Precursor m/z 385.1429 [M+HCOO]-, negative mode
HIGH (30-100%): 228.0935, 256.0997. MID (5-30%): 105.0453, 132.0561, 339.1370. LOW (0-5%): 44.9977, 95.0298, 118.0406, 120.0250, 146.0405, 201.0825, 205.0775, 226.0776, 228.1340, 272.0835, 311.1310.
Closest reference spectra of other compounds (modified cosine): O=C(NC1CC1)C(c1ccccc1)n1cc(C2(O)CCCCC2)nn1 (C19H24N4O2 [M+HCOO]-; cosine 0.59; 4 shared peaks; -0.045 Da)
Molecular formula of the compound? C17H17FN6O
Formula, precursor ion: C18H18FN6O3-
Groups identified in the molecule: amide; benzene ring; pyrazole; aryl fluoride
Proposed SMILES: Cn1cc(-c2cn(C(C(=O)NC3CC3)c3ccc(F)cc3)nn2)cn1
Instrument: Orbitrap ID-X
Collision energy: NCE 20
